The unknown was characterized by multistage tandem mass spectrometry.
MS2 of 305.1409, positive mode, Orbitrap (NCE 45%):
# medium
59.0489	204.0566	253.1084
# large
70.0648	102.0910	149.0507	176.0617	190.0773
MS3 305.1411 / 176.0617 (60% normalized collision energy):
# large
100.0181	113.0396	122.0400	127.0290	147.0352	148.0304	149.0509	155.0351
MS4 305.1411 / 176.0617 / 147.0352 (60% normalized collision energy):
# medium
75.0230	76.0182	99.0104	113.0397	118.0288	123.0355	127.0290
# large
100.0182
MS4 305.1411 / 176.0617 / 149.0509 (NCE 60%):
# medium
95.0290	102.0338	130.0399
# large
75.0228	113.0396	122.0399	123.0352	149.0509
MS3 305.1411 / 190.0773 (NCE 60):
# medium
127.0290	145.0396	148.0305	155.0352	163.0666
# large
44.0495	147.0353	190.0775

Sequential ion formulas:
C15H18FN4O2+, minus C6H11NO2 gives C9H7FN3+, minus CH3N gives C8H4FN2+
C15H18FN4O2+, minus C6H11NO2 gives C9H7FN3+, minus CHN gives C8H6FN2+
C15H18FN4O2+, minus C5H9NO2 gives C10H9FN3+
- Which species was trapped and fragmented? [M+H]+
- Suggest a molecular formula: C15H17FN4O2
- Structure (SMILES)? COCCN1CCN(c2ncnc3cccc(F)c23)CC1=O
